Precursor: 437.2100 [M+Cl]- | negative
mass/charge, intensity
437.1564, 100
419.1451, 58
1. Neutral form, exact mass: 402.2406
2. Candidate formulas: C24H34O5 (-0.1 ppm), C18H27FN10 (+0.4 ppm), C17H37ClF2N4S (+2.6 ppm), C15H33F3N6OS (+4.3 ppm); 29 CHNOPSFCl formulas within 5 ppm
3. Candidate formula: C24H34O5
4. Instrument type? Orbitrap ID-X
5. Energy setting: NCE 30
